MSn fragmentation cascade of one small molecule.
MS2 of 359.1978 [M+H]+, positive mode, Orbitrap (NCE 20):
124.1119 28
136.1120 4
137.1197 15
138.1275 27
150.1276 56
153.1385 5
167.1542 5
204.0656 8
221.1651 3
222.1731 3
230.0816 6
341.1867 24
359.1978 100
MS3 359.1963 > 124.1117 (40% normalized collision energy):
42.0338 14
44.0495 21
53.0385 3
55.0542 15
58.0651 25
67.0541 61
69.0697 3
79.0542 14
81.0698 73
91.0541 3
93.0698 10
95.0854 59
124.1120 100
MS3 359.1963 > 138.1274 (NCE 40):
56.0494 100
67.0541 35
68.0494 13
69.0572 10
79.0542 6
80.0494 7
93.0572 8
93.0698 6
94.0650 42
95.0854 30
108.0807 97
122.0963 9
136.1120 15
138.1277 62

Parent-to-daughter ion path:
C20H27N2O4+ -(C12H13NO4)-> C8H14N+
C20H27N2O4+ -(C11H11NO4)-> C9H16N+
{"formula": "C20H26N2O4", "smiles": "CC(Oc1ccc2c(c1)OCO2)C(=O)N1CC(N2CC3CCCC3C2)C1"}
